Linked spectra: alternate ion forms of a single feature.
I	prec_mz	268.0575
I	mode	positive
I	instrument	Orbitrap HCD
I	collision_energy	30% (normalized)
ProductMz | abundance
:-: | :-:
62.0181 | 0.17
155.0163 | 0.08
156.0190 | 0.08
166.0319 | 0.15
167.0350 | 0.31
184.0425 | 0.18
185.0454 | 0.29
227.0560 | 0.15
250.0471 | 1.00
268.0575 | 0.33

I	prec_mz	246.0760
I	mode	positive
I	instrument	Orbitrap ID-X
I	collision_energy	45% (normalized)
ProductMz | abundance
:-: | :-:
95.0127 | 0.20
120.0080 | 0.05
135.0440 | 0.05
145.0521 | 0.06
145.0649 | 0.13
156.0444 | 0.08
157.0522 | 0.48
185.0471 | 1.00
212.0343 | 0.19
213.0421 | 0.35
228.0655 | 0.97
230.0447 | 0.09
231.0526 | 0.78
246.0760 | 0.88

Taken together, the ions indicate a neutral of 245.0683 from 268.0575 as [M+Na]+; 245.0687 from 246.0760 as [M+H]+.
- Best-fit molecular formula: C13H11NO4
- Exercise: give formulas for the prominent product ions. from the [M+H]+ precursor, 231.0526 C12H9NO4+, 228.0655 C13H10NO3+, 213.0421 C12H7NO3+, 185.0471 C11H7NO2+, 157.0522 C10H7NO+
- Name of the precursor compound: 6-(2-methoxyphenyl)-2-oxo-1,2-dihydropyridine-3-carboxylic acid
- Write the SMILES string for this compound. COc1ccccc1-c1ccc(C(=O)O)c(=O)[nH]1
